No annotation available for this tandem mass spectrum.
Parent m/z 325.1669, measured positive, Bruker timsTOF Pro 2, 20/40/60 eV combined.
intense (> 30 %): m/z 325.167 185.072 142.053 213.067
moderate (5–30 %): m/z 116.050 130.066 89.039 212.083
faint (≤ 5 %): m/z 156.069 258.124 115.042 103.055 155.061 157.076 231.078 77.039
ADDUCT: [M+H]+
PRECURSOR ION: C18H21N4O2+
DIAGNOSTIC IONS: 77.039 = phenyl
FORMULA: C18H20N4O2
SMILES: C(C)(C#N)CN(CC)C(=O)c1nn(-c2ccccc2)c(C)cc1=O
NAME: N-(2-cyano-2-methylethyl)-N-ethyl-6-methyl-4-oxo-1-phenyl-1,4-dihydropyridazine-3-carboxamide
